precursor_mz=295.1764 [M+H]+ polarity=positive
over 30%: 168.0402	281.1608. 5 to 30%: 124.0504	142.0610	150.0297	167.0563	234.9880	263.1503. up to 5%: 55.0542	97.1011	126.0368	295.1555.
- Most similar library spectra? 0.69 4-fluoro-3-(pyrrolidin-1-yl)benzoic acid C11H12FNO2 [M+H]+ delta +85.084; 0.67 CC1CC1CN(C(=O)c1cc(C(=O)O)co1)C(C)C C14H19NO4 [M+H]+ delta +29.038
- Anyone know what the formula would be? C14H22N4O3
- Structure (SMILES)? COC(=O)c1cc(NC(=O)NCC2(C(C)C)CC2)n(C)n1
- Instrument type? Orbitrap ID-X
- Which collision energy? 30% (normalized)
